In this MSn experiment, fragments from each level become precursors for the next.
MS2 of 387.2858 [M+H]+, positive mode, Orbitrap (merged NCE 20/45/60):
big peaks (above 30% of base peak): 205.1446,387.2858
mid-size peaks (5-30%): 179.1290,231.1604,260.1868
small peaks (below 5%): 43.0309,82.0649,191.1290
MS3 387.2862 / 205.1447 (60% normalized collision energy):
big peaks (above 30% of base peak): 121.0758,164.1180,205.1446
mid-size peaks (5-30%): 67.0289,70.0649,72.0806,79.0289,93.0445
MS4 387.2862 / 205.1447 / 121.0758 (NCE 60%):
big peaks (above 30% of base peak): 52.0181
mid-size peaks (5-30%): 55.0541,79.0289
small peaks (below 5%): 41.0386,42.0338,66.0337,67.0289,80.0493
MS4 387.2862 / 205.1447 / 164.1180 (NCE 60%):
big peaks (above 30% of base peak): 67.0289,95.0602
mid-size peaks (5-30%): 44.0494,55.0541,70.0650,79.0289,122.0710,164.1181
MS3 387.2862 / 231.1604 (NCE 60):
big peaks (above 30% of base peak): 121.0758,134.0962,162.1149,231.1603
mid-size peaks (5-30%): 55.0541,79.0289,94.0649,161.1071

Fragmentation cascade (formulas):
C21H35N6O+, minus C10H18N2O gives C11H17N4+, minus C4H8N2 gives C7H9N2+
C21H35N6O+, minus C10H18N2O gives C11H17N4+, minus C2H3N gives C9H14N3+
C21H35N6O+, minus C8H16N2O gives C13H19N4+
formula	C21H34N6O
smiles	Cc1nc(N2CCCC2)cc(N2CCN(CC(=O)N3CCCCCC3)CC2)n1
